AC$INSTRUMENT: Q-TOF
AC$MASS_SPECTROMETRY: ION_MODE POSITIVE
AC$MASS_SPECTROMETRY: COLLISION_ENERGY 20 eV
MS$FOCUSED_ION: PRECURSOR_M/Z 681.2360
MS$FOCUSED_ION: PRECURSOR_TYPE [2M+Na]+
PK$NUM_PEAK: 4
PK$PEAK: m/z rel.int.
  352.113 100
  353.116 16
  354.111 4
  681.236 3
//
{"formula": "C14H23N3O2S2", "fragments": "352.113 C14H23N3NaO2S2+"}
